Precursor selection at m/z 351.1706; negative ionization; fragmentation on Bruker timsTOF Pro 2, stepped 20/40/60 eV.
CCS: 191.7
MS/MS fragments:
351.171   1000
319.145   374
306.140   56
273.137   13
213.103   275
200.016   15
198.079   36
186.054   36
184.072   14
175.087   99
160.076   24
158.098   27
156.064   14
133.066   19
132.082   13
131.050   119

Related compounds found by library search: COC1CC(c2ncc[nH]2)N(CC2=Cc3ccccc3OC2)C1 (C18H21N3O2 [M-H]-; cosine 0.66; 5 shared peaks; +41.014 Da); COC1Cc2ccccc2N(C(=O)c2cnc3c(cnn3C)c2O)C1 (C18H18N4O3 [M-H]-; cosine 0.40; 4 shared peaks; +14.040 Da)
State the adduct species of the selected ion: [M-H]-
Formula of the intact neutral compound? C21H24N2O3
Peak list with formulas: 319.145 C20H19N2O2-; 213.103 C13H13N2O-; 186.054 C11H8NO2-; 175.087 C10H11N2O-; 131.050 C9H7O-
Precursor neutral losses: CH4O (methanol) to 319.145
Canonical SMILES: COCC1(NC(=O)c2ccc(C3CC3)nc2C)COc2ccccc2C1
